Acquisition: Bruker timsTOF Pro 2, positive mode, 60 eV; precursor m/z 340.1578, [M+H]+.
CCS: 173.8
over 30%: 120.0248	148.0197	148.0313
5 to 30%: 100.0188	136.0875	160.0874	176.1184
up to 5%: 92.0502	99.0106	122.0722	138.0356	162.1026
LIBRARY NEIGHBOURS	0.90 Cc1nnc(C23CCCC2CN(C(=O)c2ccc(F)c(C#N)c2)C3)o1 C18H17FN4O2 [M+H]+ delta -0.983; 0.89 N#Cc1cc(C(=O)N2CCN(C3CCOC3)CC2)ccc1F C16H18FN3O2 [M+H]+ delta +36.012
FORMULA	C18H18FN5O
FRAGMENTS	160.0874 C9H10N3+; 148.0197 C8H3FNO+; 120.0248 C7H3FN+
SMILES	c1(C#N)c(F)cccc1C(=O)N1CCCC(c2n[nH]c(C3CC3)n2)C1
